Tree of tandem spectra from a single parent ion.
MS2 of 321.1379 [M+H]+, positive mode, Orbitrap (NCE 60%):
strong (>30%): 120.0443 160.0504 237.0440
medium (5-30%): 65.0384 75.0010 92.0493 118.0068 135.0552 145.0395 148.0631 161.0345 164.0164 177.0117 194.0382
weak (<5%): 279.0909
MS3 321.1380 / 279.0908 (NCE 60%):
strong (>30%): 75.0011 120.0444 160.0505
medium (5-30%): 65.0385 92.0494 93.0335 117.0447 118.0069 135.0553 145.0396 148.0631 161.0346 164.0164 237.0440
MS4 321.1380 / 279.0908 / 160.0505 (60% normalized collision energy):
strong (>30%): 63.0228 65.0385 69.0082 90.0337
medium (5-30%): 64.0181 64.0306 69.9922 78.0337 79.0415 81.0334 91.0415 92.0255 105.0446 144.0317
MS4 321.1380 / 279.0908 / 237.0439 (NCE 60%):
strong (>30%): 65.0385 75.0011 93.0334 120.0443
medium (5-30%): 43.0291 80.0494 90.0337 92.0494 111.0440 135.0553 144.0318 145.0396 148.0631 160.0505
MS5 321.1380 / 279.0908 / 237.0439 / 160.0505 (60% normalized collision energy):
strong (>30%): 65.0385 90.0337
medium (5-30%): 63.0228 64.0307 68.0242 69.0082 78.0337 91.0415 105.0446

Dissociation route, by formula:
C15H21N4O2S+, minus C3H6 gives C12H15N4O2S+, minus C3H6 gives C9H9N4O2S+
formula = C15H20N4O2S
name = 5-(2-isopropoxyanilino)-6-(propylsulfanyl)-1,2,4-triazin-3(2H)-one
smiles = CCCSc1n[nH]c(=O)nc1Nc1ccccc1OC(C)C
